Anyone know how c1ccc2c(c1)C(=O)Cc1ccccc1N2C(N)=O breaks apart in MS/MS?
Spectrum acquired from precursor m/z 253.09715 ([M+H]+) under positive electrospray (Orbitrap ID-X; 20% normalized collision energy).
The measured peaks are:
Ion m/z	intensity [%]	Ion
180.08092	15	C13H10N+
182.09668	3	C13H12N+
208.07584	48	C14H10NO+
210.09152	24	C14H12NO+
236.07083	100	C15H10NO2+
253.09717	18	C15H13N2O2+
